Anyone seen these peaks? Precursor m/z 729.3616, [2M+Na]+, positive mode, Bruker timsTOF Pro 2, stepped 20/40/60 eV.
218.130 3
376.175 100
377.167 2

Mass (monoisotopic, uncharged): 353.1852. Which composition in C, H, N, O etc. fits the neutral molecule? C19H23N5O2. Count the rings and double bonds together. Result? 11. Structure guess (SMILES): COC1CC(c2nc(C)c(C)[nH]2)N(C(=O)Cc2c[nH]c3ncccc23)C1.
